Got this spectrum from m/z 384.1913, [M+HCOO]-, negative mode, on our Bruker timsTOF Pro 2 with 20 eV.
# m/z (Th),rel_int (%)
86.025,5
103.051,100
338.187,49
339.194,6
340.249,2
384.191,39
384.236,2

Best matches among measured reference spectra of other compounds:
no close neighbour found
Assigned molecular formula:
C20H25N3O2
Top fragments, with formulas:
339.194 C20H25N3O2-; 338.187 C20H24N3O2-; 103.051 C3H7N2O2-
Double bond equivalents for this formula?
10
Top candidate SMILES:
C1C(c2ccccc2)C(NC(=O)NCCO)CN1Cc1ccccc1
Compound:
1-[(3S,4R)-1-benzyl-4-phenylpyrrolidin-3-yl]-3-(2-hydroxyethyl)urea
